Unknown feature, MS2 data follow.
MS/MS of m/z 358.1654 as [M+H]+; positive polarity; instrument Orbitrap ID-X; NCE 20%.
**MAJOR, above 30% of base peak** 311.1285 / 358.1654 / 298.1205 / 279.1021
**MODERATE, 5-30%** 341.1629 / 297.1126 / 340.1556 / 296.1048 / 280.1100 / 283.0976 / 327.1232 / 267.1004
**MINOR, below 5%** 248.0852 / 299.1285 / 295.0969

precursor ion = C20H24NO5+
formula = C20H23NO5
rdbe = 10
name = Rogersine beta-N-oxide
smiles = COc1cc2c(cc1O)CC1c3c(cc(OC)c(OC)c3-2)CC[N+]1(C)[O-]
